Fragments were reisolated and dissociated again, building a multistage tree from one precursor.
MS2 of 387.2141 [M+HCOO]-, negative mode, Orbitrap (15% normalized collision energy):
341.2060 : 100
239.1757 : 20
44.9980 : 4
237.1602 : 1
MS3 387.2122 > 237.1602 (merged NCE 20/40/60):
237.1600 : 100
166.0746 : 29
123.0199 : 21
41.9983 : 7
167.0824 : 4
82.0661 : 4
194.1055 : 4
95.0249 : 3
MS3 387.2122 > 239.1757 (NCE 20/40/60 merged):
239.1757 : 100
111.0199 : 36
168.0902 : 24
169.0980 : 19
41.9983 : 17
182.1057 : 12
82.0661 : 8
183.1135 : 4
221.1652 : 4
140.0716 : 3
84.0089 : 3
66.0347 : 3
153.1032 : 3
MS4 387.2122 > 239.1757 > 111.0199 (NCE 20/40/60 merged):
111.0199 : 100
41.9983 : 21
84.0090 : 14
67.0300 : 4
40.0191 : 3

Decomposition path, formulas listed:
C18H31N2O7- -(C5H10O5)-> C13H21N2O2-
C18H31N2O7- -(C5H8O5)-> C13H23N2O2-
Question: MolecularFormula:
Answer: C17H30N2O5
Question: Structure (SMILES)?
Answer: CCOC(=O)C1OC1C(=O)NC(CC(C)C)C(=O)NCCC(C)C
Question: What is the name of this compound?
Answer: Aloxistatin
